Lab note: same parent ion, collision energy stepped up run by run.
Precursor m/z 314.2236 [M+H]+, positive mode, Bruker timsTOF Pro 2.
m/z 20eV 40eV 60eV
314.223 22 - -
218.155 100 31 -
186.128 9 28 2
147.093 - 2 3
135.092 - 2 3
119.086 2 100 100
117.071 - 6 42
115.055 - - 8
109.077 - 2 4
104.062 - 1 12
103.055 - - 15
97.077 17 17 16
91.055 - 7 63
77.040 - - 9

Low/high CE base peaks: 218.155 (C14H20NO+) / 119.086 (C9H11+).
- Predicted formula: C19H27N3O
- Elucidated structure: COC1CC(c2nc(C)c(C)[nH]2)N(CCc2cccc(C)c2)C1
